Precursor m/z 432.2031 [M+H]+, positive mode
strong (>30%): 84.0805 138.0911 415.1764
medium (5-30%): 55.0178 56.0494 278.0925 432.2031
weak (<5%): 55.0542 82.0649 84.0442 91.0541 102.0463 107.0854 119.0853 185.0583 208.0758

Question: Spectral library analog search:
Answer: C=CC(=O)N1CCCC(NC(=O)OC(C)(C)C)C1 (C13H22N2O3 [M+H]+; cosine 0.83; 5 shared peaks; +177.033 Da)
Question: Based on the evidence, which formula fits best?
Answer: C24H25N5O3
Question: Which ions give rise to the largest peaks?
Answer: 415.1764 C24H23N4O3+, 138.0911 C8H12NO+, 84.0805 C5H10N+, 56.0494 C3H6N+, 55.0178 C3H3O+
Question: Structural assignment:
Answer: C=CC(=O)N1CCCC(n2nc(-c3ccc(Oc4ccccc4)cc3)c(C(N)=O)c2N)C1
Question: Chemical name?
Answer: Btk inhibitor 2
Question: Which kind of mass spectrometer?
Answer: Orbitrap ID-X, MSn scans merged into one pseudo-MS2
Question: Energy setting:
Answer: merged NCE 20/30/40/60
